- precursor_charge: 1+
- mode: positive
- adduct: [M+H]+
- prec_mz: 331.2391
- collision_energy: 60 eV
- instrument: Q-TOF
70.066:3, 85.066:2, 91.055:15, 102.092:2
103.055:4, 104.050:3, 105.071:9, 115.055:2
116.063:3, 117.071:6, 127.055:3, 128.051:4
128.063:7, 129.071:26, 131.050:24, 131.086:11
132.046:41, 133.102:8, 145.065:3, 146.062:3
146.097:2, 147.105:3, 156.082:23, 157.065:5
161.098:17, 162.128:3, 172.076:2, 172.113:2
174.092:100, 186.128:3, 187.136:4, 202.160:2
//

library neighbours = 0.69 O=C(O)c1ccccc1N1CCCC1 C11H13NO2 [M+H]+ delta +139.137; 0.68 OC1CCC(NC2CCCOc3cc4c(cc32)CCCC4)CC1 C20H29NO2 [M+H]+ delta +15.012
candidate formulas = C19H35ClO2 (-2.2 ppm), C20H30N2O2 (+3.3 ppm), C15H30F4N2O (+7.3 ppm), C15H28F2N6 (-7.7 ppm), C13H27FN8O (+8.0 ppm); 13 CHNOPSFCl formulas within 10 ppm
formula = C20H30N2O2
precursor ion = C20H31N2O2+
diagnostic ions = 91.055 = benzyl/tropylium
rdbe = 7
groups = urea; benzene ring; pyrrolidine
smiles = CC(C)(C)c1ccc(C2CCCN2C(=O)NCC2CCOC2)cc1
